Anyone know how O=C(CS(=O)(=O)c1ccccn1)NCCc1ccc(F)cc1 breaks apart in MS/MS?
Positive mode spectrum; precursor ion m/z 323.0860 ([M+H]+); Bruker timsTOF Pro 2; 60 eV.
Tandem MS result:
large (30-100%): 78.0340 [C5H4N+], 103.0550
medium (5-30%): 77.0387 [C6H5+], 123.0610 [C8H8F+]
small (0-5%): 92.0499
